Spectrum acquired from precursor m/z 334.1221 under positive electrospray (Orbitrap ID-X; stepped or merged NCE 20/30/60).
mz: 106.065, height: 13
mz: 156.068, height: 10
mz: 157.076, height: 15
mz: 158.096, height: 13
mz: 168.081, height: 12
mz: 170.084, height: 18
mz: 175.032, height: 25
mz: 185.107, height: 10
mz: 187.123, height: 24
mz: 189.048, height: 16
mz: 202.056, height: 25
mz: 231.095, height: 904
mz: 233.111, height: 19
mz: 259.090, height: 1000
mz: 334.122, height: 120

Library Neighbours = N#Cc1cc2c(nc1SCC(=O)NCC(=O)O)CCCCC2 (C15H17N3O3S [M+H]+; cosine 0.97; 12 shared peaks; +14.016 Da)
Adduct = [M+H]+
Candidate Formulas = C16H19N3O3S (+0.3 ppm), C11H20ClN7OS (+2.9 ppm), C11H14F3N7O2 (-3.9 ppm); 35 CHNOPSFCl formulas within 5 ppm
Formula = C16H19N3O3S
Rdbe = 9
Smiles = c12cc(C#N)c(SCC(=O)NCC(=O)O)nc1CCC(CC)C2
